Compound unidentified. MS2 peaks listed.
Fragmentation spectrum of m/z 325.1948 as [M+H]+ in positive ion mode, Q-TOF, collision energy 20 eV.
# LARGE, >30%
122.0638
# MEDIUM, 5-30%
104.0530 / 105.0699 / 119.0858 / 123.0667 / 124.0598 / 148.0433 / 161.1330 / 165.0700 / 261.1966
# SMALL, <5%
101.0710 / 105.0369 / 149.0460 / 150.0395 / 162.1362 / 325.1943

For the [M+H]+ case the neutral comes to 325.1948 - 1.0073 = 324.1875 Da.
My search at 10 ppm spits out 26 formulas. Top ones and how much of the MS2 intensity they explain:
C15H22F2N6 +0.4 ppm, 35%
C17H28N2O2S +1.2 ppm, 89%
C14H29FN2O3S -2.4 ppm, 74%
C10H25FN8OS +5.9 ppm, 71%
C14H32N2O2S2 -9.2 ppm, 69%
With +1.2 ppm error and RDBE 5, C17H28N2O2S fits the fragments better than the alternatives.
Product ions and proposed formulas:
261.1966 C16H25N2O+, loss of CH4OS
161.1330 C12H17+, loss of C5H12N2O2S
148.0433 C5H10NO2S+, loss of C12H19N
122.0638 C4H12NOS+, loss of C13H17NO
105.0699 C8H9+, loss of C9H20N2O2S
Pieces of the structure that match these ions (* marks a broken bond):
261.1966 *CC(C)NC(=O)NC(c1cccc(C)c1)C(C)(C)C
161.1330 *C(c1cccc(C)c1)C(C)(C)C
148.0433 *C(=O)NC(C)CS(C)=O
122.0638 *NC(C)CS(C)=O
Candidate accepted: Cc1cccc(C(NC(=O)NC(C)CS(C)=O)C(C)(C)C)c1, C17H28N2O2S.
Positional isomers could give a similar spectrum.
